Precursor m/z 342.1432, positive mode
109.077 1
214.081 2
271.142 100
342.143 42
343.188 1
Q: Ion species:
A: [M+H-NH3]+
Q: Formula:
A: C16H21F3N4O2
Q: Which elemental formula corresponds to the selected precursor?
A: C16H19F3N3O2+
Q: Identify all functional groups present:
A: amide; imide; tertiary amine; urea; benzene ring; piperazine; trifluoromethyl
Q: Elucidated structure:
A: c1cc(C(F)(F)F)ccc1CN1CCN(C(C)C(=O)NC(N)=O)CC1
Q: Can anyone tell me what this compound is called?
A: [2-(4-{[4-(trifluoromethyl)phenyl]methyl}piperazin-1-yl)propanoyl]urea
Q: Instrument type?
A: Bruker timsTOF Pro 2
Q: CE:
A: 20 eV
Q: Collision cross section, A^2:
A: 179.5
